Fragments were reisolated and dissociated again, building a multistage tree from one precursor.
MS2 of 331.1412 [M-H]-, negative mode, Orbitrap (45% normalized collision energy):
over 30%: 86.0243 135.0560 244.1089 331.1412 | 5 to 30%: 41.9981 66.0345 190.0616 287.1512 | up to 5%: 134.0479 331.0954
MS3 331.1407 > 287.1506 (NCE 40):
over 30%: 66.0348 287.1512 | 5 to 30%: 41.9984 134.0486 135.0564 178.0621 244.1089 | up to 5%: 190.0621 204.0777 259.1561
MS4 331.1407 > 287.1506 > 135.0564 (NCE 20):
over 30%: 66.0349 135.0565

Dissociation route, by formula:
C16H19N4O4- -(CO2)-> C15H19N4O2- -(C8H12N2O)-> C7H7N2O-
formula	C16H20N4O4
smiles	O=C(c1cc(=O)[nH]c(C2CC2)n1)N1CCC(N2CCOC2=O)CC1
